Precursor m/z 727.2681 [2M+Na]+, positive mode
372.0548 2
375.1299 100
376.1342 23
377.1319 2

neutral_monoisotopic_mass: 352.1399. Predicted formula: C18H19F3N2O2. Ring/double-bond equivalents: 9. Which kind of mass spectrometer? Bruker timsTOF Pro 2. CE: 20/40/60 eV combined. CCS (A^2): 251.1.
